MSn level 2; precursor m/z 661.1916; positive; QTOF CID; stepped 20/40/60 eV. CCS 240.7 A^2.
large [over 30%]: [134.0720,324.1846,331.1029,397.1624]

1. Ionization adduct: [2M+H]+
2. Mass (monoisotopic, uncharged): 330.0928
3. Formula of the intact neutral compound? C16H12F2N4O2
4. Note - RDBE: 12
5. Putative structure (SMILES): O=C(CNC(=O)c1ccc(F)cc1F)Nc1ccc2c[nH]nc2c1
